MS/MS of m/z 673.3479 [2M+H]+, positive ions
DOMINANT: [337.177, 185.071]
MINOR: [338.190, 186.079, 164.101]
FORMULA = C18H20N6O
SMILES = CCc1nnc2n1CCN(C(=O)c1ccc(-n3cc(C)cn3)cc1)C2
INSTRUMENT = Bruker timsTOF Pro 2
COLLISION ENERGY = 60 eV
CCS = 255.2
